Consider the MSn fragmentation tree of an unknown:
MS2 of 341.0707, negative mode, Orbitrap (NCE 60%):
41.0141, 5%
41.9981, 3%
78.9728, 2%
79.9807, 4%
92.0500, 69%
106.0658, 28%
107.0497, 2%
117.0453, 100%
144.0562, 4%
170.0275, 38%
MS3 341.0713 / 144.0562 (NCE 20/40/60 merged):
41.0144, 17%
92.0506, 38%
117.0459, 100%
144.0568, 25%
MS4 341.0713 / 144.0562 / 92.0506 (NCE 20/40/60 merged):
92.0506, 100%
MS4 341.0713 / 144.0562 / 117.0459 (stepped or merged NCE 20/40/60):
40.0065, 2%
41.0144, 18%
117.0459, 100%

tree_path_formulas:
C16H13N4O3S-, minus C8H7NO3S gives C8H6N3-, minus C2N2 gives C6H6N-
C16H13N4O3S-, minus C8H7NO3S gives C8H6N3-, minus CHN gives C7H5N2-
How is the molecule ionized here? [M-H]-. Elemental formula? C16H14N4O3S. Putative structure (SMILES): Cc1ccc(S(=O)(=O)NC(=O)c2cnn(-c3ccccc3)n2)cc1.
